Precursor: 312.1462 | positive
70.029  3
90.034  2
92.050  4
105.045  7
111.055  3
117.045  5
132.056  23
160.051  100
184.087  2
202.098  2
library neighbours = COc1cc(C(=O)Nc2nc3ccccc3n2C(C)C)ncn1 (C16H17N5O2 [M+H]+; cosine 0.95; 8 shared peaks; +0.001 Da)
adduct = [M+H]+
formula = C16H17N5O2
groups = amide; methoxy; benzene ring; imidazole; pyrimidine
smiles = CCCn1c(NC(=O)c2cc(OC)ncn2)nc2ccccc21
instrument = Bruker timsTOF Pro 2
collision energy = 60 eV
ccs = 172.0
